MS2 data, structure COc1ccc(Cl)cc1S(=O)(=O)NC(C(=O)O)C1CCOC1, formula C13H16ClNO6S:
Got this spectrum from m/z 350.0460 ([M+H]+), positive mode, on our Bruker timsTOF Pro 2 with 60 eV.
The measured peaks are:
67.0421	4
70.0653	6
74.0151	7
75.0232	29
77.0390	40
82.0652	13
83.0494	9
93.0347	6
94.0415	4
111.0004	100
113.0163	7
125.9875	23
Collision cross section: 169.5
